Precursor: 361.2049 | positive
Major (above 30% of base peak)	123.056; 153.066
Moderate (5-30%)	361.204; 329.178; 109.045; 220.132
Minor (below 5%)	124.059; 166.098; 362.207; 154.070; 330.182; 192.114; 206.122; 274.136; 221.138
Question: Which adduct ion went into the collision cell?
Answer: [M+H]+
Question: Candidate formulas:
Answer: C16H26F2N4O3 (+0.9 ppm), C18H30ClFN2O2 (-1.0 ppm), C13H27F3N4O4 (-2.3 ppm), C20H34Cl2O (-2.9 ppm), C19H25FN4O2 (+4.1 ppm); 47 CHNOPSFCl formulas within 10 ppm
Question: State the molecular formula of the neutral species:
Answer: C19H25FN4O2
Question: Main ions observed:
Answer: 329.178 C18H22FN4O+; 153.066 C7H9N2O2+; 109.045 C7H6F+
Question: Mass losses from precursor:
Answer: CH4O (methanol) to 329.178
Question: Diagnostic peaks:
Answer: 109.045 = fluorobenzyl
Question: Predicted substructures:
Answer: amide; methoxy; tertiary amine; benzene ring; pyrazole; aryl fluoride
Question: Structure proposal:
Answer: C(c1ccc(F)cc1)N1CCCN(C(=O)c2cn(C)nc2COC)CC1
Question: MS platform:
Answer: Bruker timsTOF Pro 2
Question: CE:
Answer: stepped 20/40/60 eV
